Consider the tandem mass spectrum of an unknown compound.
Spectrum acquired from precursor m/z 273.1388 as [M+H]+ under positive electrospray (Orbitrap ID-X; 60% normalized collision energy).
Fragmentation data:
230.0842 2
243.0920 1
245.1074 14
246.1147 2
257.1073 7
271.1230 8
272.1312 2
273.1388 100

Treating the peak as [M+H]+ leaves a neutral of 273.1388 - 1.0073 = 272.1315 Da.
A 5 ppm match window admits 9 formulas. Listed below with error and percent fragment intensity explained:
C19H16N2 +0.6 ppm, 100%
C11H17F5N2 +1.2 ppm, 100%
C9H14F2N8 +2.1 ppm, 95%
Candidate C19H16N2 preferred (+0.6 ppm, RDBE 13); candidates such as C11H17F5N2 achieve the same coverage only with more heteroatom kinds.
With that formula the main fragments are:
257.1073 C18H13N2+, loss of CH4
245.1074 C17H13N2+, loss of ethylene (C2H4)
Record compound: Sempervirene [C19H16N2] c1ccc2c3ccn4cc5c(cc4c-3nc2c1)CCCC5
Assign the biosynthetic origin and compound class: Alkaloids / Tryptophan alkaloids
Producer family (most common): Gelsemiaceae
